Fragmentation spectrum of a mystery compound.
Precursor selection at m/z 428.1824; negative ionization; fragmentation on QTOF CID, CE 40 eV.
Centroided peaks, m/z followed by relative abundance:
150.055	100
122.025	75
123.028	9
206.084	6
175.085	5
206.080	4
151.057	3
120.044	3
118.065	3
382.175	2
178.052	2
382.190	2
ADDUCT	[M+HCOO]-
NEUTRAL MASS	383.1845
FRAGMENTS	206.084 C11H12NO3-, 150.055 C8H8NO2-, 122.025 C6H4NO2-
FORMULA	C21H25N3O4
SMILES	CNC(=O)c1ccc(CN(C)C(C)C(=O)Nc2ccc3c(c2)OCCO3)cc1
